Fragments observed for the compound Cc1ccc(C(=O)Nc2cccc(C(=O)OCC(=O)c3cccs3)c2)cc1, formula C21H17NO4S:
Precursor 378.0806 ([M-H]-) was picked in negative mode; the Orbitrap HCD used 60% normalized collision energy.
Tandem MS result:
30-100% | 209.0835; 122.0241; 92.0499; 90.0342
5-30% | 241.0733; 210.0913; 91.0546; 82.9954
